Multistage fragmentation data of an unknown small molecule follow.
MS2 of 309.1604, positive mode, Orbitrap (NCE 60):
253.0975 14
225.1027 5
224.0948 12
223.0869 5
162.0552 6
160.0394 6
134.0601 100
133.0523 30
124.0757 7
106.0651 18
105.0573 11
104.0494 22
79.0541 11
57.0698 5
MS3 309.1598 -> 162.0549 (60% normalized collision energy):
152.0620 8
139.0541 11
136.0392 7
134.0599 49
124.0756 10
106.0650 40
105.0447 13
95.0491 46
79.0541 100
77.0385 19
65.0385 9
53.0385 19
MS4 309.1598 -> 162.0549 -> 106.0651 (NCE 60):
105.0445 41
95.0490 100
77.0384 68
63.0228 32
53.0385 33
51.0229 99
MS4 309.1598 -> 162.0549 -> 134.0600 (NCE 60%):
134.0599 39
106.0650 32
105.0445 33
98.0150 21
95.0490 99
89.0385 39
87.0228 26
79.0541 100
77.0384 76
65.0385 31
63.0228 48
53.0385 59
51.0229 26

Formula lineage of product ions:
C19H21N2O2+ -(C10H13N)-> C9H8NO2+ -(C2O2)-> C7H8N+
C19H21N2O2+ -(C10H13N)-> C9H8NO2+ -(CO)-> C8H8NO+
ADDUCT	[M+H]+
FORMULA	C19H20N2O2
SMILES	CCCCN(C(=O)c1cc2nc(C)ccc2o1)c1ccccc1
